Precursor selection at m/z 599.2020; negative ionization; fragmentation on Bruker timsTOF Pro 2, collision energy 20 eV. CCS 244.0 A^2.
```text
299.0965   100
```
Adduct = [2M-H]-
Neutral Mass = 300.1045
Formula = C15H16N4OS
